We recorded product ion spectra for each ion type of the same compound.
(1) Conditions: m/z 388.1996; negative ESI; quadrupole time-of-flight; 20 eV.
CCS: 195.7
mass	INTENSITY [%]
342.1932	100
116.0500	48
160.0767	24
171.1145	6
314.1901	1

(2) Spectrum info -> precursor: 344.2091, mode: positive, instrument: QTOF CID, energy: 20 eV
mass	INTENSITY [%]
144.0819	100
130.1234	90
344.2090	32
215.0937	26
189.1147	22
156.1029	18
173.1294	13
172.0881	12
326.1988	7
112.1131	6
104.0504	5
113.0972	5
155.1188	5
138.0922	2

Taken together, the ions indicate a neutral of 343.2014 from 388.1996 as [M+HCOO]-, 343.2018 from 344.2091 as [M+H]+.
What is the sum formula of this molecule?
C18H25N5O2
Write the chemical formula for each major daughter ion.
from the [M+H]+ precursor, 215.0937 C11H11N4O+, 189.1147 C10H13N4+, 173.1294 C8H17N2O2+, 156.1029 C8H14NO2+, 130.1234 C7H16NO+
2D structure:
CCC1(CO)CCCN1C(=O)NC(C)c1cn(-c2ccccc2)nn1
Putative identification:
2-ethyl-2-(hydroxymethyl)-N-[1-(1-phenyl-1H-1,2,3-triazol-4-yl)ethyl]pyrrolidine-1-carboxamide
